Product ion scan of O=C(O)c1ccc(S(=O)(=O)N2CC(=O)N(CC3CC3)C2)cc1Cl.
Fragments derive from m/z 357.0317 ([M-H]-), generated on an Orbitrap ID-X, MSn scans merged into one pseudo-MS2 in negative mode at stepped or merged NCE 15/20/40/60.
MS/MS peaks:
63.962 5
96.960 5
111.001 55
126.012 6
126.996 10
166.006 52
174.962 100
229.968 30
